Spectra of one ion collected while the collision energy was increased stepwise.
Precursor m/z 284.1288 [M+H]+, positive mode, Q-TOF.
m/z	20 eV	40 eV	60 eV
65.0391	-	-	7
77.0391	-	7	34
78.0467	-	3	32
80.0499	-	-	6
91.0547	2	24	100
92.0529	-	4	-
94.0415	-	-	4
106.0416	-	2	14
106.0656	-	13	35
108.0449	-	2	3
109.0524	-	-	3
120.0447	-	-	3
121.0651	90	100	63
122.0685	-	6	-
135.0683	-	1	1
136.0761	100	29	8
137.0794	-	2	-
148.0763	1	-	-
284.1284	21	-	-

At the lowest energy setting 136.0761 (C8H10NO+) is the base peak; at the highest, 91.0547 (C7H7+) is.
Formula: C17H17NO3
Smiles: COc1cccc(CC(=O)N2CCOc3ccccc32)c1
